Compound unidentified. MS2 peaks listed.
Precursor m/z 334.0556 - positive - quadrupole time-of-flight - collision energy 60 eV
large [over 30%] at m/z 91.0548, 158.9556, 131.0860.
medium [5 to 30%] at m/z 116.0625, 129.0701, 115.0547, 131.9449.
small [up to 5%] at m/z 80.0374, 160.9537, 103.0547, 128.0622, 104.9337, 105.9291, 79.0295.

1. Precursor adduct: [M+H]+
2. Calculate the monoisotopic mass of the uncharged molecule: 333.0477
3. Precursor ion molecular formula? C15H17BrN3O+
4. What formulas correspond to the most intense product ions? 158.9556 C4H4BrN2+; 131.0860 C10H11+; 129.0701 C10H9+; 116.0625 C9H8+; 115.0547 C9H7+; 91.0548 C7H7+; 80.0374 C4H4N2+
5. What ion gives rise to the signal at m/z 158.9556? C4H4BrN2+
6. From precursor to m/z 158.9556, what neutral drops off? C11H13NO
7. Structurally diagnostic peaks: 91.0548 = benzyl/tropylium
8. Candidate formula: C15H16BrN3O
9. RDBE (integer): 9
10. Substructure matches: amide; benzene ring; pyrazole; aryl bromide
11. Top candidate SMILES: O=C(NCc1[nH]ncc1Br)C1CCc2ccccc2C1
